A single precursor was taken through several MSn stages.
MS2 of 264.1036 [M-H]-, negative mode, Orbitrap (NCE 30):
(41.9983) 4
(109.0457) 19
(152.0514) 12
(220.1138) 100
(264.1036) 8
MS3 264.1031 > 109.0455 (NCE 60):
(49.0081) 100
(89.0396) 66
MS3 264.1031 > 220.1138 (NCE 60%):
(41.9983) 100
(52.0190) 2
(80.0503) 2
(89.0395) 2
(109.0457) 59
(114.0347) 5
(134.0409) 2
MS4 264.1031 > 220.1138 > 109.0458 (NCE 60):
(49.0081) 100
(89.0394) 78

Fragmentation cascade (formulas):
C14H15FNO3- -(C7H9NO3)-> C7H6F-
C14H15FNO3- -(CO2)-> C13H15FNO- -(C6H9NO)-> C7H6F-
FORMULA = C14H16FNO3
SMILES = Cc1cc(C(=O)N2CCCC(C(=O)O)C2)ccc1F
